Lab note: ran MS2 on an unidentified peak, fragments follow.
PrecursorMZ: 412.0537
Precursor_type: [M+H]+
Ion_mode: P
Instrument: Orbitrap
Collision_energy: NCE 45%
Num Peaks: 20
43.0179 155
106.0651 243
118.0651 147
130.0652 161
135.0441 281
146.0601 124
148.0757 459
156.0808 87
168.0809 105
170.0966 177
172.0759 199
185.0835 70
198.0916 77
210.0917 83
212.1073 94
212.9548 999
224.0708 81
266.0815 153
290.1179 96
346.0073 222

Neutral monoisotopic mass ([M+H]+): 412.0537 - 1.0073 = 411.0464 Da
Elemental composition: C21H18BrNO3, -1.4 ppm, RDBE 13.
What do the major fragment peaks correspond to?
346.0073 C16H13BrNO3+, loss of C5H6
212.9548 C8H6BrO2+, loss of C13H13NO
172.0759 C11H10NO+, loss of C10H9BrO2
170.0966 C12H12N+, loss of C9H7BrO3
148.0757 C9H10NO+, loss of C12H9BrO2
135.0441 C8H7O2+, loss of C13H12BrNO
106.0651 C7H8N+, loss of C14H11BrO3
Compound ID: GPR30 Agonist, G-1; molecular formula C21H18BrNO3; SMILES CC(=O)c1ccc2c(c1)C1C=CCC1C(c1cc3c(cc1Br)OCO3)N2
Which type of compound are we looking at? Organoheterocyclic compounds > Quinolines and derivatives > Hydroquinolines
